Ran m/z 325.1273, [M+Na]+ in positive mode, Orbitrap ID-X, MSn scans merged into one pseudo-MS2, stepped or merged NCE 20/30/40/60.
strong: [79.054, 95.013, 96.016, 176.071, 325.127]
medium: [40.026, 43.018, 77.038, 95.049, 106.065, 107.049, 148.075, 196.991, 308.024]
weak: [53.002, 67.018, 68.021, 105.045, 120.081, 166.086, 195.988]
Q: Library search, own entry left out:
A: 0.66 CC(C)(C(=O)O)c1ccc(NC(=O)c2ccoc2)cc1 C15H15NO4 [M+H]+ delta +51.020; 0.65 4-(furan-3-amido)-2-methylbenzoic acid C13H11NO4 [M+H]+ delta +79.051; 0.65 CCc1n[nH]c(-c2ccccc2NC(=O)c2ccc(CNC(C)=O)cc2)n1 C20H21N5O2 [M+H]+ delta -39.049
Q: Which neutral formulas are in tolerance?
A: C15H18N4O3 (+0.6 ppm), C13H20F2N4S (+1.3 ppm), C15H26O2S2 (+2.2 ppm), C10H21F3N4OS (-2.4 ppm), C13H23N2O4P (-4.8 ppm); 17 CHNOPSFCl formulas within 5 ppm
Q: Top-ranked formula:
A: C15H18N4O3
Q: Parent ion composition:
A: C15H18N4NaO3+
Q: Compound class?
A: Carboxylic acid derivatives
Q: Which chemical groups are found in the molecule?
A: amide
Q: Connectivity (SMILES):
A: O=C(NCc1noc(C2CCCC2)n1)c1coc(C2CC2)n1
